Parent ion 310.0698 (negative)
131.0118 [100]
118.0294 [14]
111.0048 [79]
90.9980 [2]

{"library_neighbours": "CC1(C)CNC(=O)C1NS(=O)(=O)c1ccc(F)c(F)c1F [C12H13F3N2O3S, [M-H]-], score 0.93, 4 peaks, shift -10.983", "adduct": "[M-H]-", "neutral_mass": "311.0769", "formula": "C15H12F3NO3", "rdbe": "9", "smiles": "Fc1c(F)ccc(F)c1C(=O)Nc1ccc(OC)c(CO)c1", "instrument": "Bruker timsTOF Pro 2", "collision_energy": "40 eV", "ccs": "170.9"}
